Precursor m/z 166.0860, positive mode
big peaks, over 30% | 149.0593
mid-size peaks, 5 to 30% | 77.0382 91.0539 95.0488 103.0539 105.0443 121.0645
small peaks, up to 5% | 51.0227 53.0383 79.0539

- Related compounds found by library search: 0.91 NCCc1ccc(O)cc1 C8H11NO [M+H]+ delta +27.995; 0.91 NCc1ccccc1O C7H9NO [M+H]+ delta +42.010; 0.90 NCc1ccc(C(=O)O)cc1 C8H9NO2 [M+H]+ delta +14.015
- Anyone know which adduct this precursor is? [M+H]+
- Possible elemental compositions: C9H11NO2 (-1.5 ppm), C4H12ClN5 (+3.6 ppm)
- Formula: C9H11NO2
- Determine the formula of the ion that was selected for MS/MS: C9H12NO2+
- Annotate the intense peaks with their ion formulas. 149.0593 C9H9O2+; 121.0645 C8H9O+; 103.0539 C8H7+; 95.0488 C6H7O+; 91.0539 C7H7+; 79.0539 C6H7+; 77.0382 C6H5+
- Losses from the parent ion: H3N (ammonia) to 149.0593
- Diagnostic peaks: 91.0539 = benzyl/tropylium; 77.0382 = phenyl
- Please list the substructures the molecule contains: carboxylic acid, primary amine, benzene ring
- Compound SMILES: Cc1ccc(C(=O)O)cc1CN
- What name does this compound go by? 3-(aminomethyl)-4-methylbenzoic acid
- Instrument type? Orbitrap ID-X
- Energy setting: stepped or merged NCE 15/20/60
